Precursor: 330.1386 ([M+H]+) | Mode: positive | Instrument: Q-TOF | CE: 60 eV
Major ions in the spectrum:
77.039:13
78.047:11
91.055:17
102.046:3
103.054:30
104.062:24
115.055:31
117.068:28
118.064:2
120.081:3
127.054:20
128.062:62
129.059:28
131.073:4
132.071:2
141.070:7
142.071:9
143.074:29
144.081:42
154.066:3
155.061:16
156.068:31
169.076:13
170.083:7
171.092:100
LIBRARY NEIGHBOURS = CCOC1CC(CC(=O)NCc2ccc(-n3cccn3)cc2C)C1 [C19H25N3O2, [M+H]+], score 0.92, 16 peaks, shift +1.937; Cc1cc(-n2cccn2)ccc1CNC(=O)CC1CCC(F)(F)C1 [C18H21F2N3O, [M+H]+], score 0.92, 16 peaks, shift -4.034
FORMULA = C16H19N5OS
PRECURSOR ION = C16H20N5OS+
FRAGMENTS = 171.092 C11H11N2+, 156.068 C10H8N2+, 103.054 C8H7+
DIAGNOSTIC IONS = 91.055 = benzyl/tropylium; 77.039 = phenyl
SMILES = COCCc1nsc(NCc2ccc(-n3cccn3)cc2C)n1
